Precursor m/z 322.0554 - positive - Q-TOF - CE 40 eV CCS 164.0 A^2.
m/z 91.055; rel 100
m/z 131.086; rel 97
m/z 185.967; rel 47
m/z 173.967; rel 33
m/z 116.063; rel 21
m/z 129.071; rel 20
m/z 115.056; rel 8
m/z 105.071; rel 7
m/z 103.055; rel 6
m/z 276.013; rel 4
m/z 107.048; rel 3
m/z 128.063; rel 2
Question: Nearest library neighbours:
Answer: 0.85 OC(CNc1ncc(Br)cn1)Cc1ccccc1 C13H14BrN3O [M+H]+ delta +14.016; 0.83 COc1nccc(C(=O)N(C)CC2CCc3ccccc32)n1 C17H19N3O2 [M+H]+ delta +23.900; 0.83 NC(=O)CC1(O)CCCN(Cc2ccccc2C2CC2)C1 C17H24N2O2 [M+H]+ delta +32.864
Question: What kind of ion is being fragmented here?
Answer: [M+H]+
Question: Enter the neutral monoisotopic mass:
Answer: 321.0477
Question: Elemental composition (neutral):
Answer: C14H16BrN3O
Question: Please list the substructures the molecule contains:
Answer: alcohol, benzene ring, pyrimidine, aryl bromide
Question: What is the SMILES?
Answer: OCCC(CNc1ncc(Br)cn1)c1ccccc1
Question: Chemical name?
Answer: 4-[(5-bromopyrimidin-2-yl)amino]-3-phenylbutan-1-ol
